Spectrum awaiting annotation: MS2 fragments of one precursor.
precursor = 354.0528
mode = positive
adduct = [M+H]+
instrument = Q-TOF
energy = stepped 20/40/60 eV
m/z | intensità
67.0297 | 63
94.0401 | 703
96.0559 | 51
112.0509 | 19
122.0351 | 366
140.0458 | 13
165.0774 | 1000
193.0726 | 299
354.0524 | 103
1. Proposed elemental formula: C14H13Cl2N5O2
2. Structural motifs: amide, benzene ring, aryl chloride
3. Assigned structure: CN(CC(=O)Nc1ccc(Cl)c(Cl)c1)C(=O)c1nccnc1N
